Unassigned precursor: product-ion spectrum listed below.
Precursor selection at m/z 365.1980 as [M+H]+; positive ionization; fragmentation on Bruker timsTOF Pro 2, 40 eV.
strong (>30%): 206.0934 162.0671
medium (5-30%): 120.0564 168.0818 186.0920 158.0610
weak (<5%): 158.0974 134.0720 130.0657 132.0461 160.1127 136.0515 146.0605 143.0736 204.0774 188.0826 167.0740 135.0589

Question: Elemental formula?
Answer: C21H24N4O2
Question: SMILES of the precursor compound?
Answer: O=C(Nc1cccnc1N1CCOCC1)N1CC2(CCC2)c2ccccc21
